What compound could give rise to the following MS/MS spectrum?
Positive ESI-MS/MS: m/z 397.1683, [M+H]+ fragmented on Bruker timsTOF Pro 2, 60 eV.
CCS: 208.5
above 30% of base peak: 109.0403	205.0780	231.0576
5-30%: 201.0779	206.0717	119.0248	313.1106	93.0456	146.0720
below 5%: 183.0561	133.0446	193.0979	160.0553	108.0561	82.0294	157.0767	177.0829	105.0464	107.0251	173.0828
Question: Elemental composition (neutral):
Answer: C21H21FN4O3
Question: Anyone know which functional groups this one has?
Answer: amide, benzene ring, pyridine, pyrazole, aryl fluoride
Question: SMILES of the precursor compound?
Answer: c1cc(Oc2ccc(NC(=O)c3cnn(C4CCOCC4)c3C)cn2)ccc1F
Question: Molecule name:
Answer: N-[6-(4-fluorophenoxy)pyridin-3-yl]-5-methyl-1-(oxan-4-yl)-1H-pyrazole-4-carboxamide
